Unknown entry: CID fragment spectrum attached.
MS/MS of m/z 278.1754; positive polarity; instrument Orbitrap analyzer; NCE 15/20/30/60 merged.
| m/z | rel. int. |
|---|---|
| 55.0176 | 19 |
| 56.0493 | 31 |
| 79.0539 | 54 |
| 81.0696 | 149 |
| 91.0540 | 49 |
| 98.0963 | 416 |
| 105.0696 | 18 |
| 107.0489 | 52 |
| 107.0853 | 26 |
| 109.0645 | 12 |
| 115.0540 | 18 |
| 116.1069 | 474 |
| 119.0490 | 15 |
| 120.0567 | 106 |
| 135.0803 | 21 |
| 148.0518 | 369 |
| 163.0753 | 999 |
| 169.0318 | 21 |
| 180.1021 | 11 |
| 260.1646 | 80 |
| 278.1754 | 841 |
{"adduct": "[M+H]+", "formula": "C16H23NO3", "smiles": "CC(C)c1ccc(C(=O)NC2CCCCC2O)c(O)c1"}
